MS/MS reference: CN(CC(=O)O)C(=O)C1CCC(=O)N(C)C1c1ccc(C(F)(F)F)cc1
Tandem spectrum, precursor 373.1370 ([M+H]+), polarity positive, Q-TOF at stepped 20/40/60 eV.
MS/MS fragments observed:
peaks = [(159.0430, 3), (165.0517, 5), (185.0580, 14, "C10H8F3+"), (186.0772, 5, "C8H12NO4+"), (188.0689, 100, "C9H9F3N+"), (211.0371, 6, "C11H6F3O+"), (225.0527, 7, "C12H8F3O+"), (246.0745, 10, "C11H11F3NO2+"), (253.0480, 8, "C13H8F3O2+"), (256.0948, 7, "C13H13F3NO+"), (284.0902, 19, "C14H13F3NO2+"), (373.1369, 57, "C17H20F3N2O4+")]
CCS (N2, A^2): 184.8
